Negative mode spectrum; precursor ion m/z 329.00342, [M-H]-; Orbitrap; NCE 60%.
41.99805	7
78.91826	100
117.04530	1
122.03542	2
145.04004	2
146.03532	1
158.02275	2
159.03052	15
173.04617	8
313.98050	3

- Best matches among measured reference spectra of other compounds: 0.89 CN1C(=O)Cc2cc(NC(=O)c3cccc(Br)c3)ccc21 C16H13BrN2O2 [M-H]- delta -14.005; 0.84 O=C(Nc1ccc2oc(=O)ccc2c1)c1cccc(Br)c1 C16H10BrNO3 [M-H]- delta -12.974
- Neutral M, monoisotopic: 330.0116
- What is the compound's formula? C14H11BrN4O
- Interpreted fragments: 173.04617 C8H5N4O-; 159.03052 C7H3N4O-; 78.91826 Br-; 41.99805 CNO-
- What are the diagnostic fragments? 78.91826 = bromide; 41.99805 = cyanate
- Give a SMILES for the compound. Cc1cc2ncc(NC(=O)c3cccc(Br)c3)cn2n1
